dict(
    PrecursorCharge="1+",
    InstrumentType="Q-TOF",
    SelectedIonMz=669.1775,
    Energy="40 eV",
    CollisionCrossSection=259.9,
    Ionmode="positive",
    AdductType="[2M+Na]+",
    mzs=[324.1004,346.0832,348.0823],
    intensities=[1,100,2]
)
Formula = C14H17N3O4S
Fragments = 346.0832 C14H17N3NaO4S+
Rdbe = 8
